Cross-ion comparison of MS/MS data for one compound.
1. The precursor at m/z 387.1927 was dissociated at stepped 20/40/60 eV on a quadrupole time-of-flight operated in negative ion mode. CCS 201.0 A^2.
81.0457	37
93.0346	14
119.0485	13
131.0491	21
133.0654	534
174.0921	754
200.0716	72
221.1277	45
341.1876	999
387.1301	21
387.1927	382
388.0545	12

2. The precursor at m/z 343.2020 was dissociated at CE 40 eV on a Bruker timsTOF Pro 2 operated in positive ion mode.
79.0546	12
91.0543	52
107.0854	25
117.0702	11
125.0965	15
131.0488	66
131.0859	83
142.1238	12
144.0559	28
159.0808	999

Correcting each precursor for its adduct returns 342.1945 from 387.1927 as [M+HCOO]-; 342.1947 from 343.2020 as [M+H]+.
Candidate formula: C20H26N2O3. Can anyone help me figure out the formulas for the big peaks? from the [M+HCOO]- precursor, 341.1876 C20H25N2O3-, 200.0716 C12H10NO2-, 174.0921 C11H12NO-, 133.0654 C9H9O-, 81.0457 C4H5N2-. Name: 1-[(1S)-1-(3-methyl-1-benzofuran-2-yl)ethyl]-3-(octahydro-1-benzofuran-4-yl)urea. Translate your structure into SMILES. N(C(=O)NC1CCCC2OCCC12)C(C)c1oc2ccccc2c1C.
